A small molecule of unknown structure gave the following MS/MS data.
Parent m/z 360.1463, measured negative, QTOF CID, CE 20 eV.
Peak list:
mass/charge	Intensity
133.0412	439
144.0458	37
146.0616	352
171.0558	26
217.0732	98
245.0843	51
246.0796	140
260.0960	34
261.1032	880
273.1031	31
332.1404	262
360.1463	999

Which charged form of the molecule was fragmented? [M-H]-. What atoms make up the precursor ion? C20H18N5O2-. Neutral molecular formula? C20H19N5O2. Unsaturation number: 14. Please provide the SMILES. Cc1cc2cc(CNC(=O)CCn3nnc4ccccc4c3=O)ccc2[nH]1.
